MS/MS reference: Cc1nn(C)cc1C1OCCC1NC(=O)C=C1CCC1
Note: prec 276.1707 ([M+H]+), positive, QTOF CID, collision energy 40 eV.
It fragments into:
{(182.130 54)[C9H16N3O+] (165.103 9)[C9H13N2O+] (164.120 48)[C9H14N3+] (152.119 47)[C8H14N3+] (149.096 7)[C10H13O+] (148.091 5)[C10H12O+] (147.093 19)[C9H11N2+] (137.108 5)[C8H13N2+] (137.096 4)[C9H13O+] (137.072 6)[C7H9N2O+] (135.093 15)[C8H11N2+] (132.069 5)[C8H8N2+] (123.093 17)[C7H11N2+] (111.092 6)[C6H11N2+] (109.077 22)[C6H9N2+] (106.066 7)[C7H8N+] (97.077 14)[C5H9N2+] (95.050 100)[C6H7O+] (94.066 6)[C6H8N+] (86.061 5)[C4H8NO+]}
